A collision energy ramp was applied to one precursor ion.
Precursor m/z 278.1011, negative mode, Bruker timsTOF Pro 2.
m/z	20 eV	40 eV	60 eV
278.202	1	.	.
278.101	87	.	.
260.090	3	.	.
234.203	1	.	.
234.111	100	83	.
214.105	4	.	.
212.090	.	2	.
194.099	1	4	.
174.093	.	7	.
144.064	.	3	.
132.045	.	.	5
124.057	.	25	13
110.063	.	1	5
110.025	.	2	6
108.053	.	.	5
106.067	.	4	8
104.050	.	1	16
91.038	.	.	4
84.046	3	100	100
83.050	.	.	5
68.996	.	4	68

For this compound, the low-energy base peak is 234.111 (C11H15F3NO-) and the high-energy base peak is 84.046 (C4H6NO-).
Question: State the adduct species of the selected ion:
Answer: [M-H]-
Question: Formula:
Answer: C12H16F3NO3
Question: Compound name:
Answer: 2-{[3-(trifluoromethyl)cyclohexyl]carbamoyl}cyclopropane-1-carboxylic acid
Question: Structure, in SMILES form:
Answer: O=C(O)C1CC1C(=O)NC1CCCC(C(F)(F)F)C1
